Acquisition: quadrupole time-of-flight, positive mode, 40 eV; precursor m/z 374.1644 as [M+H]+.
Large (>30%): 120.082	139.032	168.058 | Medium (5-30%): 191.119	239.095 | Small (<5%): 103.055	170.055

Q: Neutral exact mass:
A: 373.1557
Q: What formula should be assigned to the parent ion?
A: C20H25ClN3O2+
Q: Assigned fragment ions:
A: 239.095 C12H16ClN2O+; 191.119 C11H15N2O+; 168.058 C9H11ClN+; 139.032 C8H8Cl+; 120.082 C8H10N+
Q: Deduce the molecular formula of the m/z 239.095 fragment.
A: C12H16ClN2O+
Q: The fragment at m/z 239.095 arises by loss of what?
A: C8H9NO
Q: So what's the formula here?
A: C20H24ClN3O2
Q: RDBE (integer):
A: 10
Q: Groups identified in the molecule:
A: amide; tertiary amine; benzene ring; aryl chloride
Q: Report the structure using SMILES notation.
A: Cc1ccc(NC(=O)CN(C)CC(=O)NCCc2ccc(Cl)cc2)cc1
